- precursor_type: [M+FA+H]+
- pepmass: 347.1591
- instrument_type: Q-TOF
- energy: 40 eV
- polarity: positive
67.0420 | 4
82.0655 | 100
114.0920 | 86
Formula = C17H20N2O3
Fragments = 114.0920 C6H12NO+, 82.0655 C5H8N+, 67.0420 C4H5N+
Groups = tertiary amine; benzene ring; pyrrolidine
Smiles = Cc1cc(C2CCCN2CC2COc3ccccc3O2)on1
